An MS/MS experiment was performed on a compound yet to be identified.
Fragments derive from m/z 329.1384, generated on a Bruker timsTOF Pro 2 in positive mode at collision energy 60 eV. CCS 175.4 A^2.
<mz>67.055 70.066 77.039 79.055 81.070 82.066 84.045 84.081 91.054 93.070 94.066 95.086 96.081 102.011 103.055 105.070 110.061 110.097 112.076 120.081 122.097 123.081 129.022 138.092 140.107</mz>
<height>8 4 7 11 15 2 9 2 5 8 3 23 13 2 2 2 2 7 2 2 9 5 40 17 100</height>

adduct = [M+H]+
formula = C14H21ClN4O3
smiles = c1c(Cl)c(CNC(=O)N2CCCCC2CCC(=O)O)nn1C
